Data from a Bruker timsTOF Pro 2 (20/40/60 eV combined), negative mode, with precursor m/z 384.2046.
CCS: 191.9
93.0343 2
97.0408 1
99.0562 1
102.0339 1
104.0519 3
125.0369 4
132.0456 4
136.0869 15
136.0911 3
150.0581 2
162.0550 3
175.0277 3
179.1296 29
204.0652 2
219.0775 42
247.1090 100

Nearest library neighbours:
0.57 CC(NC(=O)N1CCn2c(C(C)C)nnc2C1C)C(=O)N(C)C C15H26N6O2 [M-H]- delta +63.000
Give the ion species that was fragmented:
[M-H]-
Formula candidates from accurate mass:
C20H27N5O3 (+1.3 ppm), C18H32N3O4P (-3.0 ppm), C16H33ClFN3O4 (-6.5 ppm); 51 CHNOPSFCl formulas within 10 ppm
Elemental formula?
C20H27N5O3
Identify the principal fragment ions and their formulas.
132.0456 C8H6NO-; 125.0369 C5H5N2O2-
Structure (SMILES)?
CCOc1ccccc1C(=O)NCC(=O)N1CCn2c(C(C)C)nnc2C1C
